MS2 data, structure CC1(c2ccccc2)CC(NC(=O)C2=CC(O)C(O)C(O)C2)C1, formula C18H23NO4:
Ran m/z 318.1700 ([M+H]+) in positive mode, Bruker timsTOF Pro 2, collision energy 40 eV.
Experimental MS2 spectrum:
S (over 30%): 91.055 [C7H7+], 105.070 [C8H9+], 117.070 [C9H9+], 130.078 [C10H10+], 145.102 [C11H13+]
M (5 to 30%): 83.049 [C5H7O+], 103.054 [C8H7+], 115.055 [C9H7+], 116.062 [C9H8+], 128.063 [C10H8+], 129.070 [C10H9+], 143.086 [C11H11+]
W (up to 5%): 67.054 [C5H7+], 93.034 [C6H5O+], 111.044 [C6H7O2+], 139.040 [C7H7O3+]
Collision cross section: 187.9
